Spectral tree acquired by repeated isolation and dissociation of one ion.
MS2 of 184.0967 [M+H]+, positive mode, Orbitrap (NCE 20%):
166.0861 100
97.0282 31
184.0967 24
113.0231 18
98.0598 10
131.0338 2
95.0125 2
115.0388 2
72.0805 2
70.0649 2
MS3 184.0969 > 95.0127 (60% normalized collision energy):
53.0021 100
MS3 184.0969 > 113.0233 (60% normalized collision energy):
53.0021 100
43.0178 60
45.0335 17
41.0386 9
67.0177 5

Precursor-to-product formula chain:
C9H14NO3+ -(C4H11NO)-> C5H3O2+
C9H14NO3+ -(C4H9N)-> C5H5O3+
FORMULA: C9H13NO3
SMILES: O=C(O)C1(C(=O)N2CCCC2)CC1
